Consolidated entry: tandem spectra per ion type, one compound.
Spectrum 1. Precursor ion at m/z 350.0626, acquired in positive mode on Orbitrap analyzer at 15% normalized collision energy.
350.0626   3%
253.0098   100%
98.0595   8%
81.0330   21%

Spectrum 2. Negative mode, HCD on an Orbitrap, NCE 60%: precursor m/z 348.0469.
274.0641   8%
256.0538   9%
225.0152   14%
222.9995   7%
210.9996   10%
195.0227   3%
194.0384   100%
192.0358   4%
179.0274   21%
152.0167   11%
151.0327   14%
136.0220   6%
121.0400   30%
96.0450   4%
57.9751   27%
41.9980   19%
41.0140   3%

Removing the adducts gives 349.0553 from 350.0626 as [M+H]+, 349.0542 from 348.0469 as [M-H]-.
formula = C15H15N3O3S2
fragments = from the [M-H]- precursor, 225.0152 C9H9N2OS2-; 179.0274 C8H7N2OS-; 151.0327 C7H7N2S-; 57.9751 CNS-; 41.9980 CNO-
smiles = Cc1sc2nc(SCC(=O)NCc3ccco3)[nH]c(=O)c2c1C
